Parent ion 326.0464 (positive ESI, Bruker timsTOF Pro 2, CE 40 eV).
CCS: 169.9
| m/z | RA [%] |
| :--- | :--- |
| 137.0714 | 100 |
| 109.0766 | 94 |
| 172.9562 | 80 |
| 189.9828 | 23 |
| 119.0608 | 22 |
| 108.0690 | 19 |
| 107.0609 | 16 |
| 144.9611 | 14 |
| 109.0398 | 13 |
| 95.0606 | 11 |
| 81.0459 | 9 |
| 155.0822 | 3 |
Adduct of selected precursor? [M+H]+
What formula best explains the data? C14H13Cl2N3O2
Compound: 2,3-dichloro-N-[3-(1H-imidazol-2-yl)oxolan-3-yl]benzamide
Tentative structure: O=C(NC1(c2ncc[nH]2)CCOC1)c1cccc(Cl)c1Cl
